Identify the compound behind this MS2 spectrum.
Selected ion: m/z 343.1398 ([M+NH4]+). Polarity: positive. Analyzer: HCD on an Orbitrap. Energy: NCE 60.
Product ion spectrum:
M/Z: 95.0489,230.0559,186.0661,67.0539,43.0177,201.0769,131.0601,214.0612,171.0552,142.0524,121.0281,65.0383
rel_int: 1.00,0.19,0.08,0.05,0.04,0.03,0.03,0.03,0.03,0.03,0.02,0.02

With [M+NH4]+ as the ion type, we get M = 343.1398 - 18.0338 = 325.1060.
Q: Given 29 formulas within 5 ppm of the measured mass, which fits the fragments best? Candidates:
C17H15N3O4 -0.9 ppm, 100%
C10H15N9O2S -3.0 ppm, 100%
C10H12FN9O3 +3.9 ppm, 100%
Tied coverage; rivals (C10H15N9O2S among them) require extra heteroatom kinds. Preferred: C17H15N3O4, -0.9 ppm, RDBE 12.
Annotated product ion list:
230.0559 C11H8N3O3+, loss of C6H11NO
186.0661 C10H8N3O+, loss of C7H11NO3
95.0489 C6H7O+, loss of C11H12N4O3
67.0539 C5H7+, loss of C12H12N4O4
43.0177 C2H3O+, loss of C15H16N4O3
What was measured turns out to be Cc1ccc(CC(=O)Nc2cccc(-n3ccc(C(=O)O)n3)c2)o1, i.e. C17H15N3O4.
